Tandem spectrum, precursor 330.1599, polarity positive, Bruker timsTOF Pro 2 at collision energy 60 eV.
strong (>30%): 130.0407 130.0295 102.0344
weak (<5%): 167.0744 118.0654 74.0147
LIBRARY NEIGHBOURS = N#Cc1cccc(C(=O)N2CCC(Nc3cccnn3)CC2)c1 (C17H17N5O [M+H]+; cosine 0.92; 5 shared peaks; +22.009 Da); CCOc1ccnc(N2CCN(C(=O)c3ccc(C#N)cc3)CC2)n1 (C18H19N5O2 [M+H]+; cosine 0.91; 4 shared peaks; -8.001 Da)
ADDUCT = [M+H]+
FORMULA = C21H19N3O
SMILES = N#Cc1ccc(C(=O)N2CCC(c3cc4ccccc4[nH]3)CC2)cc1
NAME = 4-[4-(1H-indol-2-yl)piperidine-1-carbonyl]benzonitrile
